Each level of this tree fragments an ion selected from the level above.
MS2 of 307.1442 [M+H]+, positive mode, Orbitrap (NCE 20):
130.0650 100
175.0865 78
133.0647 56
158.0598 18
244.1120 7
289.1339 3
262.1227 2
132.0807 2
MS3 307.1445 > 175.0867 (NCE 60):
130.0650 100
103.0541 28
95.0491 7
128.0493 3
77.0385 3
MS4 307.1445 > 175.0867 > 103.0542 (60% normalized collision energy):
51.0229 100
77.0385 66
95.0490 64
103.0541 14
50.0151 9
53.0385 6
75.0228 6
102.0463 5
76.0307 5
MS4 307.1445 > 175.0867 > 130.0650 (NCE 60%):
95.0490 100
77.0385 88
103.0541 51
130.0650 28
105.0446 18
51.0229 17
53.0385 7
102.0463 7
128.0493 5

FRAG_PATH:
C19H19N2O2+ -(C9H8O)-> C10H11N2O+ -(C2H4N2O)-> C8H7+
C19H19N2O2+ -(C9H8O)-> C10H11N2O+ -(CH3NO)-> C9H8N+
What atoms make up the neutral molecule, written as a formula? C19H18N2O2. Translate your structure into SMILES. c1cccc2c1C(NC(=O)Cc1c[nH]c3ccccc13)C(O)C2.
